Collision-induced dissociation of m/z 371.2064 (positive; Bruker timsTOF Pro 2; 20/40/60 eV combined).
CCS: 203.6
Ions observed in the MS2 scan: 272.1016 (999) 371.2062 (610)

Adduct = [M+Na]+
Formula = C18H28N4O3
Fragments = 272.1016 C12H15N3NaO3+
Rdbe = 7
Groups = amide; pyrrolidine; pyrazole
Smiles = CC1(C)CCN(C(=O)c2nn(C)c(C(=O)N3CCC(C)(C)C3)c2O)C1
